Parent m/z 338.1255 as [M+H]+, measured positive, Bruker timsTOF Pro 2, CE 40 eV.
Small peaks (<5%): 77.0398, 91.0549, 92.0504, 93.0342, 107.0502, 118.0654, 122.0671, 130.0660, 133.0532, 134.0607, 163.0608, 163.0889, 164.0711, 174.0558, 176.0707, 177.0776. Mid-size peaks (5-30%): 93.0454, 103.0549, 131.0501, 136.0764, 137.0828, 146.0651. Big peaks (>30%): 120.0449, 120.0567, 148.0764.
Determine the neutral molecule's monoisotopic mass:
337.1175
Proposed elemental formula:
C17H15N5O3
Functional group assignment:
lactam; benzene ring; pyrimidine
Candidate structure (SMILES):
Cc1ccnc(-c2noc(CN3C(=O)C(C)Oc4ccccc43)n2)n1
